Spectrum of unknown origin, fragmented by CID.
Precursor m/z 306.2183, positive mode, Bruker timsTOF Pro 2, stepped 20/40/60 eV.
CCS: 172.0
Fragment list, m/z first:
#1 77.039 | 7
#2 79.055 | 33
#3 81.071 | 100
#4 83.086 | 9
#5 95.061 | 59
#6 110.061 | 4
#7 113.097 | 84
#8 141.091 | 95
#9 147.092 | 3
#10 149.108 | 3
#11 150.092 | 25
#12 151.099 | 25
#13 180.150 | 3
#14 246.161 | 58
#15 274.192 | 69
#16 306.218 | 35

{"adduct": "[M+H]+", "formula": "C17H27N3O2", "smiles": "COCCC1(C(=O)N2CCC(Cc3cnn(C)c3)C2)CCC1"}
